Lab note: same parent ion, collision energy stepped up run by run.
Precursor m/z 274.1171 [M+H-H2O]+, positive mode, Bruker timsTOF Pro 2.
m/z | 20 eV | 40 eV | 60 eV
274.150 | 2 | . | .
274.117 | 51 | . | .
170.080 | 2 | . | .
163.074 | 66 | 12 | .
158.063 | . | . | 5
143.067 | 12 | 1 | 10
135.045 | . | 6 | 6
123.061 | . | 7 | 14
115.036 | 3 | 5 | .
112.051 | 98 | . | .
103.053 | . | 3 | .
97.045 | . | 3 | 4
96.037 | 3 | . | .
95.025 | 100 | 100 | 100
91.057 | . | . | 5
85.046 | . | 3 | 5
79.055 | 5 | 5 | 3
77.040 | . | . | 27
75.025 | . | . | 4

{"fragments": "163.074 C8H10F3+, 143.067 C8H9F2+, 112.051 C4H6N3O+, 95.025 C4H3N2O+", "formula": "C12H16F3N3O2", "smiles": "O=C(NCC1(O)CCCC(C(F)(F)F)C1)c1cc[nH]n1"}
